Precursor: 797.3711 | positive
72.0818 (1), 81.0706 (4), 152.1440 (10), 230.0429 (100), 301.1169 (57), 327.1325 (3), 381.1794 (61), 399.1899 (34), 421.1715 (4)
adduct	[2M+H]+
formula	C20H25F3N2O3
fragments	230.0429 C10H7F3NO2+; 152.1440 C10H18N+; 81.0706 C6H9+
groups	amide; benzene ring; morpholine; trifluoromethyl
smiles	CC(=O)Nc1cc(C(=O)N2CC(C)(C)OC3(CCCC3)C2)cc(C(F)(F)F)c1
instrument	Bruker timsTOF Pro 2
collision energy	60 eV
ccs	272.5
